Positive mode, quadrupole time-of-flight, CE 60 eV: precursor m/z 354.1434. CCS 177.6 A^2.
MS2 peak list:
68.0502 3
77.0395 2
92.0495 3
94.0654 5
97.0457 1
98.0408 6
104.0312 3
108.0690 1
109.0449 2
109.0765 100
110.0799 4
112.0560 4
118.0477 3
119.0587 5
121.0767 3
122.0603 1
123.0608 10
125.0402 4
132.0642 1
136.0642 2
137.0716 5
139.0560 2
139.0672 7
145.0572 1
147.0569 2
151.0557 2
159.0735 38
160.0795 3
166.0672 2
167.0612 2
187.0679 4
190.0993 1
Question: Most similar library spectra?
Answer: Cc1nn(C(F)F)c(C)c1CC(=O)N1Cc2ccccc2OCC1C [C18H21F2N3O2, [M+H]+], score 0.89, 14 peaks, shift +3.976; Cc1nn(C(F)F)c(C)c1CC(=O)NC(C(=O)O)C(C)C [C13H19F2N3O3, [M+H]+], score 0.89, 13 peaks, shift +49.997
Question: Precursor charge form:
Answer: [M+H]+
Question: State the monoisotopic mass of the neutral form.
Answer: 353.1351
Question: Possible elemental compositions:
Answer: C11H23N5O6S (-2.2 ppm), C17H18F3N3O2 (+2.9 ppm), C18H24ClNO4 (-9.2 ppm), C17H24ClN3OS (+9.2 ppm); 68 CHNOPSFCl formulas within 10 ppm
Question: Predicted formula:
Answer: C17H18F3N3O2
Question: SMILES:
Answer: Cc1nn(C(F)F)c(C)c1CC(=O)N1CCOc2cccc(F)c2C1
